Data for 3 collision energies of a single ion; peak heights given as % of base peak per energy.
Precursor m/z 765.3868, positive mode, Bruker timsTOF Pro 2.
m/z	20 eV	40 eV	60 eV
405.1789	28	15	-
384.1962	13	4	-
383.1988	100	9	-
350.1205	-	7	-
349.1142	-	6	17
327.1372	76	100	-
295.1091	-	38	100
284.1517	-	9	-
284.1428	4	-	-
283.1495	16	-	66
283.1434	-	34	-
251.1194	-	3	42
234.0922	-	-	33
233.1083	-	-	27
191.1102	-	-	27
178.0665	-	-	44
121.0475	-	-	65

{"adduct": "[2M+H]+", "fragments": "295.1091 C14H16FN2O4+, 283.1434 C17H19N2O2+, 251.1194 C13H16FN2O2+, 234.0922 C13H13FNO2+, 233.1083 C13H14FN2O+, 178.0665 C10H9FNO+", "formula": "C19H27FN2O5", "smiles": "COC(C)(C(=O)NCC1(O)CN(C(=O)OC(C)(C)C)C1)c1ccccc1F"}
